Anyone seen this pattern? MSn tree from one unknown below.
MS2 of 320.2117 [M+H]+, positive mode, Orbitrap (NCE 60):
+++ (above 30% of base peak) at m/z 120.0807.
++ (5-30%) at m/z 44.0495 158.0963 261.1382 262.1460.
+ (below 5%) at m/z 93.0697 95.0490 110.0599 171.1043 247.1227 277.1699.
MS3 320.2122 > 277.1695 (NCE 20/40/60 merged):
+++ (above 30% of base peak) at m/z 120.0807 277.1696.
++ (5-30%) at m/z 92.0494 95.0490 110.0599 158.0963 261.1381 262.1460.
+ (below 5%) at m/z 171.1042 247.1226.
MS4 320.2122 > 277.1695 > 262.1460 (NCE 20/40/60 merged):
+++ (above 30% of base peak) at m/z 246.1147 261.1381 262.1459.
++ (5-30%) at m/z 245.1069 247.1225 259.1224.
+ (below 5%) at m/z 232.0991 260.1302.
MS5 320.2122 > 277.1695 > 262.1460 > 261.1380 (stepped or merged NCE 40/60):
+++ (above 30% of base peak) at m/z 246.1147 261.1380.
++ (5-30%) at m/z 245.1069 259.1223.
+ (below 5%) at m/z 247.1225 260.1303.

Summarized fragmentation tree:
C21H26N3+ -(C2H5N)-> C19H21N2+ -(CH3)-> C18H18N2+ -(H)-> C18H17N2+
Formula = C21H25N3
Class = Indoles and derivatives / N-alkylindoles
Smiles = Cc1ccc2c(c1)c1c(n2CCc2ccc(C)nc2)CCN(C)C1
Name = Dimebolin
